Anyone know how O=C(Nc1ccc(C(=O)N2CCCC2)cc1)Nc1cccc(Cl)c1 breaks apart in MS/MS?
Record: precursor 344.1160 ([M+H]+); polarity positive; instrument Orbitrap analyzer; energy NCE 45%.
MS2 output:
w (below 5%): 344.116 [C18H19ClN3O2+], 191.118 [C11H15N2O+]
m (5-30%): 273.043 [C14H10ClN2O2+], 98.060 [C5H8NO+], 55.054 [C4H7+]
s (above 30% of base peak): 217.097 [C12H13N2O2+], 146.023 [C8H4NO2+], 120.044 [C7H6NO+]
